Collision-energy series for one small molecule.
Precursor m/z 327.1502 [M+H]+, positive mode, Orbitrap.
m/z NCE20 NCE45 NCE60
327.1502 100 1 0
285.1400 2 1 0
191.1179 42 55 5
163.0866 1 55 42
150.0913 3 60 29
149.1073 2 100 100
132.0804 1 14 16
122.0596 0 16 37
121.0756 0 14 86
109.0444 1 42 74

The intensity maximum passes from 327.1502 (C19H20FN2O2+) at low energy to 149.1073 (C9H13N2+) at high energy.
Q: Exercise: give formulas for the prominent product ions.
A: 191.1179 C11H15N2O+, 163.0866 C9H11N2O+, 150.0913 C9H12NO+, 149.1073 C9H13N2+, 132.0804 C9H10N+, 121.0756 C7H9N2+, 109.0444 C7H6F+
Q: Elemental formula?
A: C19H19FN2O2
Q: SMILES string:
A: CC(=O)Nc1cccc2c1CCCN2C(=O)Cc1cccc(F)c1
